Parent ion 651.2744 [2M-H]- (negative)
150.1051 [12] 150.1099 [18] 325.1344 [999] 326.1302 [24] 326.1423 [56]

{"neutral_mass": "326.1413", "formula": "C14H22N4O3S", "precursor_ion": "C28H43N8O6S2-", "smiles": "O=S1(=O)CCC(C)(NC(=O)Nc2ccc(C(C)(C)C)nn2)C1", "instrument": "Bruker timsTOF Pro 2", "collision_energy": "20 eV", "ccs": "262.8"}
